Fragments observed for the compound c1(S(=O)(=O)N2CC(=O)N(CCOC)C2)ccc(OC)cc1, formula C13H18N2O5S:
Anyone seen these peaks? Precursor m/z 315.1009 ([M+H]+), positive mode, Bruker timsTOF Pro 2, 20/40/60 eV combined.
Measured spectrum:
[[77.040,0.43] C6H5+|[88.077,0.12] C4H10NO+|[92.026,0.39] C6H4O+|[107.050,0.43] C7H7O+|[113.072,0.10] C5H9N2O+|[123.045,0.27]|[127.087,0.37] C6H11N2O+|[135.056,0.10]|[171.012,1.00] C7H7O3S+|[258.080,0.06] C11H16NO4S+|[283.075,0.09] C12H15N2O4S+|[315.102,0.08] C13H19N2O5S+]
